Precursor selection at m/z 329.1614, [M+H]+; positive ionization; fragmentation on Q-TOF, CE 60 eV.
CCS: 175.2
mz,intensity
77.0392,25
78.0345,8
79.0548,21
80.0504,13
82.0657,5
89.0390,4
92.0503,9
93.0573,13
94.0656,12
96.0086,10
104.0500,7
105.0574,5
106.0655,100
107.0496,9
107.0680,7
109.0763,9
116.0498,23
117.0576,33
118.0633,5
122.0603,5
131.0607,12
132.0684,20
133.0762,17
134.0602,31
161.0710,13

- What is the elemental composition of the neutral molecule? C17H20N4O3
- From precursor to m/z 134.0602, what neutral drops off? C9H13N3O2
- Write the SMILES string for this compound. CC(=O)Nc1cccc(NC(=O)c2ncoc2C2CCNCC2)c1
